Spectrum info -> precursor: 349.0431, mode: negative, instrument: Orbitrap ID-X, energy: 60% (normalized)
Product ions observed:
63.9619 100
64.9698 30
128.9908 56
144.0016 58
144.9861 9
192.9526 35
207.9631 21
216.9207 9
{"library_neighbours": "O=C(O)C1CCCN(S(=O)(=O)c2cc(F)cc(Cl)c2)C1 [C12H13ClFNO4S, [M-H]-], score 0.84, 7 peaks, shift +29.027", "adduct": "[M-H]-", "neutral_mass": "350.0503", "formula": "C13H16ClFN2O4S", "smiles": "O=C(O)CN1CCC(NS(=O)(=O)c2cc(F)cc(Cl)c2)CC1"}
